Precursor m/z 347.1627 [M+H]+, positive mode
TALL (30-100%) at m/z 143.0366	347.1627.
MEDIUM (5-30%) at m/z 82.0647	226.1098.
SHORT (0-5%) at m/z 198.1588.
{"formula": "C18H23ClN4O", "fragments": "226.1098 C11H17ClN3+, 143.0366 C6H8ClN2+, 82.0647 C5H8N+", "smiles": "Cc1c(Cl)c(CN2CCC(NC(=O)c3ccccc3)CC2)nn1C", "instrument": "Orbitrap ID-X", "collision_energy": "NCE 20"}
